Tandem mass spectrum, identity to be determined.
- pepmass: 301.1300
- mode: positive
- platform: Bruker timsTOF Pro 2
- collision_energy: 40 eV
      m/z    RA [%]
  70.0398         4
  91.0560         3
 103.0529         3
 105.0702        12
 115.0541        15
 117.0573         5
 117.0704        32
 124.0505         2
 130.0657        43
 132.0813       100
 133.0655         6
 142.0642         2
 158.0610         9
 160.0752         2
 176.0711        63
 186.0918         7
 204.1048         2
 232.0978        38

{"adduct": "[M+H]+", "neutral_mass": "300.1222", "precursor_ion": "C15H17N4O3+", "fragments": "176.0711 C10H10NO2+, 132.0813 C9H10N+, 130.0657 C9H8N+", "formula": "C15H16N4O3", "rdbe": "10", "groups": "carboxylic acid, amide, benzene ring", "smiles": "O=C(O)C1CN(C(=O)CCn2cncn2)Cc2ccccc21"}
